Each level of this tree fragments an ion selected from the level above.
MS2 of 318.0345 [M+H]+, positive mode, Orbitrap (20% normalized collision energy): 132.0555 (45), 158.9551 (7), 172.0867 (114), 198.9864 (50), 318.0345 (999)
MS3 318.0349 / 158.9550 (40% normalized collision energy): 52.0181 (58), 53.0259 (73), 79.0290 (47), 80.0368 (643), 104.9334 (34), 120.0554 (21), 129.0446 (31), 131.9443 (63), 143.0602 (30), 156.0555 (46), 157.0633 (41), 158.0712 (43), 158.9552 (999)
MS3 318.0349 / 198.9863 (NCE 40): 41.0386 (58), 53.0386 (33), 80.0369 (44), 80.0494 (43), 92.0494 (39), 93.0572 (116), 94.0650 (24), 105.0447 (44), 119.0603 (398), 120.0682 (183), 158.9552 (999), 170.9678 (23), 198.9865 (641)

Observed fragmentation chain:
C13H13BrN5+, minus C9H9N3 gives C4H4BrN2+
C13H13BrN5+, minus C6H5N3 gives C7H8BrN2+
Q: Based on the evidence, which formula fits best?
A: C13H12BrN5
Q: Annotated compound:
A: 4-{3-[(4-bromo-1H-pyrazol-1-yl)methyl]azetidin-1-yl}pyridine-2-carbonitrile
Q: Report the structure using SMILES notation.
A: N#Cc1cc(N2CC(Cn3cc(Br)cn3)C2)ccn1
